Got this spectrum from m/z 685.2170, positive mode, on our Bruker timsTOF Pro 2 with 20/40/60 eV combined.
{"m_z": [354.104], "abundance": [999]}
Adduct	[2M+Na]+
Formula	C14H16F3N3O3
